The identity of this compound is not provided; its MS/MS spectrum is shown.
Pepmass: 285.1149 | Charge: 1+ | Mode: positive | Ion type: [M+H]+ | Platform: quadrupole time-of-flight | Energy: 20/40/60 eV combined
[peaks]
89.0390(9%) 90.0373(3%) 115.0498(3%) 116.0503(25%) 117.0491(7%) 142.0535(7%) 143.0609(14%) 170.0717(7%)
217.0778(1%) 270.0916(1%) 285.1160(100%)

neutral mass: 284.1073
precursor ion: C15H14FN4O+
fragments: 143.0609 C9H7N2+, 142.0535 C6H7FN2O+
formula: C15H13FN4O
rdbe: 11
groups: benzene ring, pyrazole, pyrimidine, aryl fluoride
smiles: CCc1ncnc(Oc2ccc(-n3cccn3)cc2)c1F
name: 4-ethyl-5-fluoro-6-[4-(1H-pyrazol-1-yl)phenoxy]pyrimidine
